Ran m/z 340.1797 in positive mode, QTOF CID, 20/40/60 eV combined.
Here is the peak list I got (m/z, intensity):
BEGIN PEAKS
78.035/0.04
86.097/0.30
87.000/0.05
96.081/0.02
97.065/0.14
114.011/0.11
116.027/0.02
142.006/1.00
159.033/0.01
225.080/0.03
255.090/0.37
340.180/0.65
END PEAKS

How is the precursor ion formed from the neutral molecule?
[M+H]+
Formulas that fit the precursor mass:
C15H25N5O2S (-1.4 ppm), C12H23F2N5O4 (+1.8 ppm), C17H26ClN3O2 (+3.2 ppm), C10H20F3N9O (-5.5 ppm), C10H23ClFN9O (+7.7 ppm); 32 CHNOPSFCl formulas within 10 ppm
Neutral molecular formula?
C17H26ClN3O2
Assign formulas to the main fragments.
255.090 C12H16ClN2O2+; 225.080 C11H14ClN2O+; 142.006 C6H5ClNO+; 114.011 C5H5ClN+; 97.065 C6H9O+; 86.097 C5H12N+; 78.035 C5H4N+
Deduced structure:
Cn1cc(Cl)cc1C(=O)NCC1(N2CCCCC2)CCOCC1
